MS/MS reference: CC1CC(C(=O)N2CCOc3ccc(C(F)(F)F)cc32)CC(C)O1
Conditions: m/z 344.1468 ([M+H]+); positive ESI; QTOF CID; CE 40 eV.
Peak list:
{"moz": [83.050, 95.086, 123.081, 174.054, 188.033, 202.048, 204.064, 230.043, 256.059, 256.095, 284.090, 326.137], "int": [8, 52, 10, 24, 32, 100, 17, 16, 7, 21, 19, 10], "assignment": ["C5H7O+", "C7H11+", "C8H11O+", "C8H7F3N+", "C8H5F3NO+", "C9H7F3NO+", "C9H9F3NO+", "C10H7F3NO2+", "C12H9F3NO2+", "C13H13F3NO+", "C14H13F3NO2+", "C17H19F3NO2+"]}
Ion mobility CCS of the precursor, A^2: 175.2
